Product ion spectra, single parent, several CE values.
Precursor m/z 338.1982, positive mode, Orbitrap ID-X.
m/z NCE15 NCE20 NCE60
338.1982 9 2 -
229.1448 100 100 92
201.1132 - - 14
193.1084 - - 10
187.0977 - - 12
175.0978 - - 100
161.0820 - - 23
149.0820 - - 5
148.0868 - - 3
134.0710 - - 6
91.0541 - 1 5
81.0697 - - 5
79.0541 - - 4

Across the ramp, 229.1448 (C13H17N4+) is the base peak at the low end and 175.0978 (C9H11N4+) at the high end.
1. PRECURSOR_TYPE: [M+H]+
2. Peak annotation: 229.1448 C13H17N4+, 201.1132 C11H13N4+, 187.0977 C10H11N4+, 175.0978 C9H11N4+, 161.0820 C8H9N4+
3. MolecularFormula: C19H23N5O
4. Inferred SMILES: c12cccnc1n(C)c(N1CCCC(COc3cccc(C)n3)C1)n2
